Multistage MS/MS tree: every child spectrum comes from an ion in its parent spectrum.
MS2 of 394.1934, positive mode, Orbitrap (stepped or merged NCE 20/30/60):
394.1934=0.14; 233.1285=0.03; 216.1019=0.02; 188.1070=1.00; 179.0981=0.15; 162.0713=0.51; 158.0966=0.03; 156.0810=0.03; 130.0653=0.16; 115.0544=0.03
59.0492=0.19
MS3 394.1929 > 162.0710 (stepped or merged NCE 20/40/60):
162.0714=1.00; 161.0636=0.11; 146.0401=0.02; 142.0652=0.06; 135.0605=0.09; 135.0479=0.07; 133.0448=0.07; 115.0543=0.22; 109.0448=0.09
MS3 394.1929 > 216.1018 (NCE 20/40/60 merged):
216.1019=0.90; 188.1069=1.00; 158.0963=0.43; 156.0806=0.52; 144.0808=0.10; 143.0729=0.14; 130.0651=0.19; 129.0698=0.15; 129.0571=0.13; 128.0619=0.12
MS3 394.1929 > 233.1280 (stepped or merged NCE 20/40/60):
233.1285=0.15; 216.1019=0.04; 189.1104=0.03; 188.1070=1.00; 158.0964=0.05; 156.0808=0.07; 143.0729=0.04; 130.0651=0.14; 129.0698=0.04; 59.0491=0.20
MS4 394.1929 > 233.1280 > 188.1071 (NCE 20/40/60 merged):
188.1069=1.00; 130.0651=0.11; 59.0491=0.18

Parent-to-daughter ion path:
C23H25FN3O2+ -(C13H16N2O2)-> C10H9FN+
C23H25FN3O2+ -(C10H11FN2)-> C13H14NO2+
C23H25FN3O2+ -(C10H8FN)-> C13H17N2O2+ -(CH3NO)-> C12H14NO+
Question: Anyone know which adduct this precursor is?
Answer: [M+H]+
Question: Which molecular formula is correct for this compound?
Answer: C23H24FN3O2
Question: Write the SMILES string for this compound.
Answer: c1c(F)ccc2[nH]cc(CCNC(=O)Cc3cn(CCOC)c4ccccc34)c12
